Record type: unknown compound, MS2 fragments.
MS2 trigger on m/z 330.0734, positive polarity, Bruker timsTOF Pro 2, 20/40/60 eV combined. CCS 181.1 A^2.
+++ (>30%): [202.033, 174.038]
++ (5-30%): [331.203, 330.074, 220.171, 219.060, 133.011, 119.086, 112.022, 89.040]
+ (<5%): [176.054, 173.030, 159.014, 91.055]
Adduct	[M+H]+
Formula	C16H15N3OS2
Smiles	Cc1nc(-c2cccc(C(=O)NC(C)c3nccs3)c2)cs1
